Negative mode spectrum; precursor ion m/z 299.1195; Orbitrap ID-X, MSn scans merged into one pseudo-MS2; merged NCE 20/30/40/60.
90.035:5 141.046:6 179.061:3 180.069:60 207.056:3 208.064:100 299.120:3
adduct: [M-H]-
formula: C20H16N2O
precursor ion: C20H15N2O-
fragments: 208.064 C13H8N2O-; 180.069 C12H8N2-; 179.061 C12H7N2-
groups: benzene ring, imidazole
smiles: c1(-c2nc3ccccc3[nH]2)ccc(OCc2ccccc2)cc1
